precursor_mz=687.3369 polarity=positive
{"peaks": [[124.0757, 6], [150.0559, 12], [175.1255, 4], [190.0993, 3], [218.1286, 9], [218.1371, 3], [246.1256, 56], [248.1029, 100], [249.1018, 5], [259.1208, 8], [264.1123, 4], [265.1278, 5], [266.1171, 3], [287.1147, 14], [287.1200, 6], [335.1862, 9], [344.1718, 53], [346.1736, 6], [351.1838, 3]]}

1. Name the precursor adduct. [2M+H]+
2. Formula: C17H21N5O3
3. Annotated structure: Cc1conc1NC(=O)C1CC(=O)N(C2CC2)C1c1cnn(C)c1C
4. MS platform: Bruker timsTOF Pro 2
5. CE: stepped 20/40/60 eV
6. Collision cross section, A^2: 256.8
